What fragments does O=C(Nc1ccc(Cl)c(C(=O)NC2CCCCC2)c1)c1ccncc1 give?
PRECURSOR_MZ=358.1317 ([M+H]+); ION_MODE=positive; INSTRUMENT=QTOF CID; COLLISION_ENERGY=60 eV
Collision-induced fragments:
106.029 (100) C6H4NO+
231.033 (49) C12H8ClN2O+
78.034 (32) C5H4N+
79.042 (32) C5H5N+
259.027 (29) C13H8ClN2O2+
168.069 (28) C11H8N2+
99.000 (19)
195.056 (12) C12H7N2O+
196.063 (9)
126.995 (9)
203.037 (7) C11H8ClN2+
213.022 (4) C12H6ClN2+
167.060 (4) C11H7N2+
154.990 (3)
CCS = 189.9
